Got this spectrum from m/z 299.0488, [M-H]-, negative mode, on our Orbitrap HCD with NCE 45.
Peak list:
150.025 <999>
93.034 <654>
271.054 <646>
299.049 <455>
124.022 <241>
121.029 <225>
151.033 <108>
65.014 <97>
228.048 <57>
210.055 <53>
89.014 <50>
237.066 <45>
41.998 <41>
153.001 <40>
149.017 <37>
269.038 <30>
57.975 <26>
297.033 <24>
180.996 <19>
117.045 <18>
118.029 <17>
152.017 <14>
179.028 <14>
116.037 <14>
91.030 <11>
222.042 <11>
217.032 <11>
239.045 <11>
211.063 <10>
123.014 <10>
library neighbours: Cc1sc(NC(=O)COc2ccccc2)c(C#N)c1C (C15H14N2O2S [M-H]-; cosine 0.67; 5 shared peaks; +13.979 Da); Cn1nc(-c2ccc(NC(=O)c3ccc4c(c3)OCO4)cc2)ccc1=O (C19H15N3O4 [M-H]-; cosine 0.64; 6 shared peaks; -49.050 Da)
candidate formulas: C10H19Cl2N2O2P (-0.1 ppm), C16H5FN6 (+0.3 ppm), C15H12N2O3S (-2.6 ppm); 32 CHNOPSFCl formulas within 5 ppm
formula: C15H12N2O3S
fragments: 271.054 C14H11N2O2S-, 228.048 C13H10NOS-, 151.033 C7H7N2S-, 150.025 C7H6N2S-, 124.022 C6H6NS-, 121.029 C7H5O2-, 93.034 C6H5O-, 41.998 CNO-
neutral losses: CO (carbon monoxide) to 271.054
diagnostic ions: 41.998 = cyanate
smiles: Cc1sc(NC(=O)c2ccc3c(c2)OCO3)c(C#N)c1C
